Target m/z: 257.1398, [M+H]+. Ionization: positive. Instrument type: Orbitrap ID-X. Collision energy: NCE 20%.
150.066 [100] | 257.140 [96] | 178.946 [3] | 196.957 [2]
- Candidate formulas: C14H16N4O (+0.4 ppm), C6H18ClFN8 (-0.7 ppm), C10H21FO6 (+1.2 ppm), C14H24S2 (+2.3 ppm), C11H17FN4O2 (-4.0 ppm)
- Which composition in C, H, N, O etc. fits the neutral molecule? C14H16N4O
- Precursor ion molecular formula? C14H17N4O+
- Give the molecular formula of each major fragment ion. 150.066 C7H8N3O+
- Title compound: 2-amino-N-benzyl-4,6-dimethylpyrimidine-5-carboxamide
- Tentative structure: Cc1nc(N)nc(C)c1C(=O)NCc1ccccc1
